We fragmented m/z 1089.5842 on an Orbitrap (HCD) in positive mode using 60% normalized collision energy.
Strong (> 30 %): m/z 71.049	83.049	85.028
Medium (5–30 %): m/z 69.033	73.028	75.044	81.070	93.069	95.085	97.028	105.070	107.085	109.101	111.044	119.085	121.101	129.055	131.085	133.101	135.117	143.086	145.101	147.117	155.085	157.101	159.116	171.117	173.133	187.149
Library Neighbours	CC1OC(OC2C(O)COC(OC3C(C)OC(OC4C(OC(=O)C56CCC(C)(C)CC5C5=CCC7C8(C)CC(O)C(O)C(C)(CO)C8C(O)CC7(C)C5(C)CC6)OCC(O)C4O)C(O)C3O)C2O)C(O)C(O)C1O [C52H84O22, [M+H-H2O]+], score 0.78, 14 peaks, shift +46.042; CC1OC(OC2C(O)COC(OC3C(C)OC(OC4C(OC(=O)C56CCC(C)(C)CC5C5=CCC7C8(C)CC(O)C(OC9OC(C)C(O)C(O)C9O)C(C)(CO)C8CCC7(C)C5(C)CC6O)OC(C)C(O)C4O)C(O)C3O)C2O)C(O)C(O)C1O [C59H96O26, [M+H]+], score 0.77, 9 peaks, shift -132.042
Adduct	[M+H]+
Neutral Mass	1088.5767
Formula	C54H88O22
Precursor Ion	C54H89O22+
Fragments	187.149 C14H19+; 173.133 C13H17+; 111.044 C6H7O2+; 85.028 C4H5O2+; 83.049 C5H7O+; 81.070 C6H9+; 75.044 C3H7O2+; 71.049 C4H7O+
Class	Terpene glycosides
Groups	alcohol, glycoside
Smiles	CC1OC(OC2C(CO)OC(OC3C(O)C(CO)OC(OC4CCC5(C)C(CCC6(C)C5C=CC57OCC8(CCC(C)(C)CC85)C(O)CC67C)C4(C)CO)C3OC3OC(C)C(O)C(O)C3O)C(O)C2O)C(O)C(O)C1O
